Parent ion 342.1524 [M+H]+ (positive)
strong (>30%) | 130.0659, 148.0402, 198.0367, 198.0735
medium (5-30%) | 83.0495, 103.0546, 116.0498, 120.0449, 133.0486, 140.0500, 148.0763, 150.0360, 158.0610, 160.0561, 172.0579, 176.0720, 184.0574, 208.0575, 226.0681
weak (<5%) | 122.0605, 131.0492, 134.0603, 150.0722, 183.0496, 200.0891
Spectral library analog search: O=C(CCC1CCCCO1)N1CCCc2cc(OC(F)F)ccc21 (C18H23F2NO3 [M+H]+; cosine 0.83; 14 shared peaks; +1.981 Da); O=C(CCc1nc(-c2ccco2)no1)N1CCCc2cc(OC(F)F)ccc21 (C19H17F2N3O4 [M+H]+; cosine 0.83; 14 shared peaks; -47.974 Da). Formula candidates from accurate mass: C12H27N3O4S2 (+2.4 ppm), C17H21F2NO4 (+3.7 ppm), C10H24N5O6P (-3.8 ppm), C12H22ClF2N5O2 (+6.2 ppm); 47 CHNOPSFCl formulas within 10 ppm. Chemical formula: C17H21F2NO4. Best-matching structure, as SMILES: CC(C)(CC(=O)O)CC(=O)N1CCCc2cc(OC(F)F)ccc21. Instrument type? Bruker timsTOF Pro 2. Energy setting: 60 eV.
